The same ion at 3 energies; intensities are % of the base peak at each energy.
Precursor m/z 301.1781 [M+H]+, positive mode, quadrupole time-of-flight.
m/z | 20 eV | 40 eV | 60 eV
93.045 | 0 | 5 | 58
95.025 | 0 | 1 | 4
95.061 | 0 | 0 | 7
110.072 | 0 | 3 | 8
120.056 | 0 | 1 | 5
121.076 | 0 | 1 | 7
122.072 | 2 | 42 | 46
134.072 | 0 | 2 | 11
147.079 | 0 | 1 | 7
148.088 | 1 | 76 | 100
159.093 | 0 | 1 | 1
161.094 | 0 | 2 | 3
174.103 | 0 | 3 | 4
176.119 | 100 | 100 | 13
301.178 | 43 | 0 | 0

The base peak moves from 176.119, C10H14N3+, at the lowest energy to 148.088, C8H10N3+, at the highest.
Q: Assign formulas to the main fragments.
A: 176.119 C10H14N3+, 148.088 C8H10N3+, 134.072 C7H8N3+, 122.072 C6H8N3+, 93.045 C5H5N2+
Q: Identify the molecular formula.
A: C15H20N6O
Q: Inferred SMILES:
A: Cc1ccnc(N2CCCC(n3ccc(C(=O)NC)n3)C2)n1
